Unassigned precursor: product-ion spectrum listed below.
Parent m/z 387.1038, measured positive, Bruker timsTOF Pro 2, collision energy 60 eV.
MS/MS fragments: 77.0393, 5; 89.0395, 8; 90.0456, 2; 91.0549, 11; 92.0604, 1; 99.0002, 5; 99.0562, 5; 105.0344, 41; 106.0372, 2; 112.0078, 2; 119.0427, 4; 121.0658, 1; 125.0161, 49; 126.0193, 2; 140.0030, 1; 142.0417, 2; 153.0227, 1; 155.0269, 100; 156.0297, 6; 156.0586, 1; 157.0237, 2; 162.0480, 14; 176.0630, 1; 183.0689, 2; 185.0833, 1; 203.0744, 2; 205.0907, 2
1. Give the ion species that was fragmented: [M+H]+
2. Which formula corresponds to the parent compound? C16H17ClF2N4O3
3. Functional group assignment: amide, methoxy, benzene ring, aryl chloride
4. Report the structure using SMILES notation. COc1cccc(CC(=O)N2CCn3c(nn(CC(F)F)c3=O)C2)c1Cl
